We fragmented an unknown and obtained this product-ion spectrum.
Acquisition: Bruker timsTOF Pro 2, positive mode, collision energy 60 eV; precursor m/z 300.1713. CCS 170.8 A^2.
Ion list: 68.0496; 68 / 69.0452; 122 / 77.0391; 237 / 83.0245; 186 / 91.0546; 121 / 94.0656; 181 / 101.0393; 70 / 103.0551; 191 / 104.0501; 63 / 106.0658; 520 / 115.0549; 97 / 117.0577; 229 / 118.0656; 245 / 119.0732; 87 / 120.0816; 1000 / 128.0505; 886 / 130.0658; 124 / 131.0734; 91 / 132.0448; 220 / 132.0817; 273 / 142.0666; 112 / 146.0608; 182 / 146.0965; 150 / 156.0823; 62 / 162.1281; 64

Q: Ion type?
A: [M+H]+
Q: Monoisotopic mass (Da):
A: 299.1634
Q: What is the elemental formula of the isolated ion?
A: C17H22N3O2+
Q: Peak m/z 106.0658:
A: C7H8N+
Q: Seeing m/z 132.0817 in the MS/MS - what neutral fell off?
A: C8H12N2O2
Q: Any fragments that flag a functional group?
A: 77.0391 = phenyl
Q: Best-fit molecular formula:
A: C17H21N3O2
Q: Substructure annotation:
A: amide, benzene ring
Q: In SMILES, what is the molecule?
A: Cc1noc(CCC(=O)N2CCCC(C)c3ccccc32)n1
Q: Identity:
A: 3-(3-methyl-1,2,4-oxadiazol-5-yl)-1-(5-methyl-2,3,4,5-tetrahydro-1H-1-benzazepin-1-yl)propan-1-one
